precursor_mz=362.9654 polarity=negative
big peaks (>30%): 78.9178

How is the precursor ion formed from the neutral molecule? [M-H]-. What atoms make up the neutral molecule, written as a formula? C11H13BrN2O5S. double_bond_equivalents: 6. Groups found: carboxylic acid, amide, sulfonamide, benzene ring, aryl bromide. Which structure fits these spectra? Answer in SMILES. CNC(=O)CN(C)S(=O)(=O)c1ccc(C(=O)O)c(Br)c1. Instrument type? Bruker timsTOF Pro 2. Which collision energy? 60 eV. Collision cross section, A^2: 183.5.
